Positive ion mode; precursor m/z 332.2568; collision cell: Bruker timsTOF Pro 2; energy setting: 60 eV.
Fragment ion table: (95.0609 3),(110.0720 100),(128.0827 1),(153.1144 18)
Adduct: [M+H]+
Formula: C17H29N7
Smiles: CCc1nc(CN(C)CC2CCCN(C)C2c2cnn(C)c2)n[nH]1
